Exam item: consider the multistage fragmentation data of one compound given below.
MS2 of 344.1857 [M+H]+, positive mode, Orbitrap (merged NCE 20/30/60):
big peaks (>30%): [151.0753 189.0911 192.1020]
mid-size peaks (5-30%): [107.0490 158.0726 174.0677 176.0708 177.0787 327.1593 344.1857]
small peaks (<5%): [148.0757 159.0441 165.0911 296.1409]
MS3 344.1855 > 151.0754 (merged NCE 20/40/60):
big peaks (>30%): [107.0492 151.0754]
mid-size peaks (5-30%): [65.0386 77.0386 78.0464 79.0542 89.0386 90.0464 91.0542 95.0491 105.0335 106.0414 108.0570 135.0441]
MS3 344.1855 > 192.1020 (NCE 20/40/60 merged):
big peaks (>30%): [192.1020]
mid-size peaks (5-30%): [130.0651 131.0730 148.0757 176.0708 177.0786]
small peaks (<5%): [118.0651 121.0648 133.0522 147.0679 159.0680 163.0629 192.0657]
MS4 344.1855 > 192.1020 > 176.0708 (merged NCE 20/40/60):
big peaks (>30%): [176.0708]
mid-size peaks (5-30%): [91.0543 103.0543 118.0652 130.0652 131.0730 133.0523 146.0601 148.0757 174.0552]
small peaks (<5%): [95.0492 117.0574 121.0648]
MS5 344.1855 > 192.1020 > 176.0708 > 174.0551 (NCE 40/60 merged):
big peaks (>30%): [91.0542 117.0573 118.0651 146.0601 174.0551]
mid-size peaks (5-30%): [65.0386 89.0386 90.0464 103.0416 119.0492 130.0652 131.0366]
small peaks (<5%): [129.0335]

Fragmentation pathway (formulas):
C20H26NO4+ -(C11H15NO2)-> C9H11O2+
C20H26NO4+ -(C9H12O2)-> C11H14NO2+ -(CH4)-> C10H10NO2+ -(H2)-> C10H8NO2+
formula	C20H25NO4
class	Benzylisoquinolines
smiles	COc1ccc(CC2NCCc3cc(OC)c(OC)cc32)cc1OC
name	Tetrahydropapaverine
